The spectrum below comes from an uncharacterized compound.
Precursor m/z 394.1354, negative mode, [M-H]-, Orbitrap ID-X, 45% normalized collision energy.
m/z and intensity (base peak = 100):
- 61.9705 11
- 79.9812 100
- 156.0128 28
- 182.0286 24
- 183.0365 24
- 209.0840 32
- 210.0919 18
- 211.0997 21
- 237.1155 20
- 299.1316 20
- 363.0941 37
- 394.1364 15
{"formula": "C20H21N5O2S", "smiles": "CC(Nc1nc(-c2cccnc2)nc2c1CCC2)c1cccc(S(N)(=O)=O)c1"}
